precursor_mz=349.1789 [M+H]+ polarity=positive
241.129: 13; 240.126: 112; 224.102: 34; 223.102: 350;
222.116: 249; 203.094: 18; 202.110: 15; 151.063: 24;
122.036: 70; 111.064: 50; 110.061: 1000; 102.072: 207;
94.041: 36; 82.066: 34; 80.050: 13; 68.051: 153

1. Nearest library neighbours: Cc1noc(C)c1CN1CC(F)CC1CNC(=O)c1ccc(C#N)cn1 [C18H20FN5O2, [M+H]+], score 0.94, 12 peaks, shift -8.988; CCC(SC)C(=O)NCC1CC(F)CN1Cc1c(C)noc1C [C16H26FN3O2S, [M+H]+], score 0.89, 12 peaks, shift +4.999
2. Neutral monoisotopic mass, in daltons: 348.1710
3. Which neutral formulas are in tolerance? C16H21FN6O2 (+1.8 ppm), C11H24N8O3S (+6.9 ppm), C10H26ClFN6O4 (+8.1 ppm), C13H22F6N4 (-9.3 ppm); 54 CHNOPSFCl formulas within 10 ppm
4. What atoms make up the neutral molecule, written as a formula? C16H21FN6O2
5. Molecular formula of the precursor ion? C16H22FN6O2+
6. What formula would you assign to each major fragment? 240.126 C10H15FN5O+; 222.116 C10H13FN5+; 102.072 C5H9FN+; 82.066 C5H8N+; 68.051 C4H6N+
7. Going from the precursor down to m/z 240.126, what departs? C6H7NO
8. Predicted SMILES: Cc1noc(C)c1CN1CC(F)CC1CNC(=O)c1nccnc1N
9. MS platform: Bruker timsTOF Pro 2
10. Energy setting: 40 eV
11. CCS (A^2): 177.6
